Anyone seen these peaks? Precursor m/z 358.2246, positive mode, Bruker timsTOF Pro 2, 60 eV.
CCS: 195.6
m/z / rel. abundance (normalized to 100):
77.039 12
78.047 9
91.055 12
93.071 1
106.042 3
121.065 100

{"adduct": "[M+H]+", "formula": "C19H27N5O2", "smiles": "COc1ccc(Cn2cnc(NC(=O)N3CC(C)CCCC3C)n2)cc1"}
